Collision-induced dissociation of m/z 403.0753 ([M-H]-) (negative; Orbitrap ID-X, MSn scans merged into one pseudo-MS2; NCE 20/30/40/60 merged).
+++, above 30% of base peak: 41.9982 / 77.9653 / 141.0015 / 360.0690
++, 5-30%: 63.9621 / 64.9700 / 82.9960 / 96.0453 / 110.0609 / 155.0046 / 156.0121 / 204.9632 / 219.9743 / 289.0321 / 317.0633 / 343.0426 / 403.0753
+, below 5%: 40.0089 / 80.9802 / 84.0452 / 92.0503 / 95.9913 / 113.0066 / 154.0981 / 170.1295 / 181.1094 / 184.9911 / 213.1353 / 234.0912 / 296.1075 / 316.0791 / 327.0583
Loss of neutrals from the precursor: CHNO (isocyanic acid) to 360.0690
Which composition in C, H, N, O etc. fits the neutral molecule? C14H20N4O6S2
Top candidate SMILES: COC(=O)c1csc(S(=O)(=O)N2CCN(C(C)C(=O)NC(N)=O)CC2)c1
